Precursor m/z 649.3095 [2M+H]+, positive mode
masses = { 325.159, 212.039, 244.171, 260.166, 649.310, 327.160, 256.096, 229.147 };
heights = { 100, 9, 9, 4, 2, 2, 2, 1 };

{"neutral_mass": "324.1508", "formula": "C16H24N2O3S", "precursor_ion": "C32H49N4O6S2+", "smiles": "Cc1cc(S(N)(=O)=O)cc(C(=O)N2CCCCCC2C)c1C", "instrument": "Bruker timsTOF Pro 2", "collision_energy": "stepped 20/40/60 eV", "ccs": "241.7"}
